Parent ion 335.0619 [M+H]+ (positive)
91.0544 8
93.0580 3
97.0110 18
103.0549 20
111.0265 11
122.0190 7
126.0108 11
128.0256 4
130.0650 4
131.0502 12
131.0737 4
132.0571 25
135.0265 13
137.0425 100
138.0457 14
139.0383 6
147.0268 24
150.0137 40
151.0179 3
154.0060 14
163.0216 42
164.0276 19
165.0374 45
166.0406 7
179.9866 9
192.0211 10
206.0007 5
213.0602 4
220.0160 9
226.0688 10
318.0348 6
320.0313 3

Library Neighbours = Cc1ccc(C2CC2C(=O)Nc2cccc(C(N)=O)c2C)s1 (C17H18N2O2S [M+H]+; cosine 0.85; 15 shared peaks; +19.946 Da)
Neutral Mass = 334.0543
Candidate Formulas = C13H18O6S2 (+0.4 ppm), C16H15ClN2O2S (+1.0 ppm), C11H12F6N2OS (-8.5 ppm); 107 CHNOPSFCl formulas within 10 ppm
Formula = C16H15ClN2O2S
Precursor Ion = C16H16ClN2O2S+
Fragments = 165.0374 C9H9OS+; 163.0216 C9H7OS+; 154.0060 C7H5ClNO+; 147.0268 C9H7S+; 137.0425 C8H9S+; 135.0265 C8H7S+; 111.0265 C6H7S+; 97.0110 C5H5S+
Smiles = c1cc(NC(=O)C2CC2c2ccc(C)s2)cc(C(N)=O)c1Cl
Instrument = Bruker timsTOF Pro 2
Collision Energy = 40 eV
Ccs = 178.0
